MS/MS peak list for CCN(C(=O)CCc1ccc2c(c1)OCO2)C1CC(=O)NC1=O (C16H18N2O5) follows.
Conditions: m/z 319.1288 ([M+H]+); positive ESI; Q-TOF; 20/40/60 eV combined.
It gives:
77.0381 | 6.0% = C6H5+
79.0537 | 2.9% = C6H7+
91.0545 | 2.7% = C7H7+
98.0607 | 2.8% = C5H8NO+
101.0713 | 2.6% = C4H9N2O+
105.0337 | 2.7% = C7H5O+
115.0871 | 3.3% = C5H11N2O+
135.0444 | 100.0% = C8H7O2+
143.0820 | 26.0% = C6H11N2O2+
149.0605 | 2.4% = C9H9O2+
177.0556 | 11.5% = C10H9O3+
Ion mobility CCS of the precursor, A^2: 171.7
